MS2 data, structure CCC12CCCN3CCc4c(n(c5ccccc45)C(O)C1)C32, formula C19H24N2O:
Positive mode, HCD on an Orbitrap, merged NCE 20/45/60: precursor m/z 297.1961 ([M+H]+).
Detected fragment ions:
Dominant, above 30% of base peak: m/z 297.1966
Intermediate, 5-30%: m/z 222.1279; 236.1435; 144.0807; 207.1043; 152.1069; 210.1279; 279.1857
Minor, below 5%: m/z 208.1121; 221.1202; 206.0963
